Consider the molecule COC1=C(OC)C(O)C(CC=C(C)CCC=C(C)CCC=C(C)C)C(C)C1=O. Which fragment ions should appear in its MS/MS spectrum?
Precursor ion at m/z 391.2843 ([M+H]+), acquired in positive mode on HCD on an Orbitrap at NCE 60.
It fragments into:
m/z (Th)     Abundance    Annotation
--------------------------------------
81.0695      100          C6H9+
69.0695      59           C5H9+
137.0595     50           C8H9O2+
95.0852      35           C7H11+
109.0645     29           C7H9O+
79.0539      28           C6H7+
67.0539      27           C5H7+
181.0860     21           C10H13O3+
